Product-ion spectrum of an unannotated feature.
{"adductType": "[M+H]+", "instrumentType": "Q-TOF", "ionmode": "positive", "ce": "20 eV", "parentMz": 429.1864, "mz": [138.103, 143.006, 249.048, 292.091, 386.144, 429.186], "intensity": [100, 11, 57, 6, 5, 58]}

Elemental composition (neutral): C23H26ClFN4O. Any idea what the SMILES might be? C(C)(NCc1ccc(OCc2c(F)cccc2Cl)cc1)c1nnc2n1CCCCC2.
